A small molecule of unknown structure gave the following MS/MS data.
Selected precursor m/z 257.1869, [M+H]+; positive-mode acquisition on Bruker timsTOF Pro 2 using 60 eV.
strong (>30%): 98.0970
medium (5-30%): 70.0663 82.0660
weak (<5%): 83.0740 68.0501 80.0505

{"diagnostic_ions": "70.0663 = pyrrolinium (proline/pyrrolidine immonium)", "formula": "C13H24N2O3", "groups": "amide; alcohol; methoxy; tertiary amine; pyrrolidine", "smiles": "CCN(CC(=O)N1CC(OC)CC1CO)C1CC1"}
